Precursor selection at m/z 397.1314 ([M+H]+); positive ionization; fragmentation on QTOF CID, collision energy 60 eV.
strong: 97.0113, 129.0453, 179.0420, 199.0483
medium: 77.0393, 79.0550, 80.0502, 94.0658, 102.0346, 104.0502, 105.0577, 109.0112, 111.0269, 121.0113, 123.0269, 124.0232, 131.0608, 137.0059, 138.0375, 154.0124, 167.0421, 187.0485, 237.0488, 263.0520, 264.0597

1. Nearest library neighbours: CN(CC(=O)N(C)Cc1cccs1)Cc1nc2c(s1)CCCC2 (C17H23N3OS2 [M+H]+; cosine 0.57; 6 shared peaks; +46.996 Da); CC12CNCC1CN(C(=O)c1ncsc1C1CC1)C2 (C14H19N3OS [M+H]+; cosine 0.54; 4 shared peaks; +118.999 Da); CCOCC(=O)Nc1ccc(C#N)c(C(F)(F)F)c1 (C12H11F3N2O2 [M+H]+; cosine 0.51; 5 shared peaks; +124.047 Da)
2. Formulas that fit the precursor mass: C18H19F3N4OS (+2.4 ppm), C12H16N10O6 (-3.3 ppm), C23H16N4O3 (+4.8 ppm), C15H20N6O5S (+6.4 ppm), C11H20F4N4O7 (-6.8 ppm); 172 CHNOPSFCl formulas within 10 ppm
3. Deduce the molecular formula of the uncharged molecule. C18H19F3N4OS
4. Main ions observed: 199.0483 C9H6F3N2+; 179.0420 C9H5F2N2+; 167.0421 C8H5F2N2+; 129.0453 C8H5N2+; 109.0112 C6H5S+
5. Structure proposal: CN(C)C(CNC(=O)Cn1c(C(F)(F)F)nc2ccccc21)c1cccs1
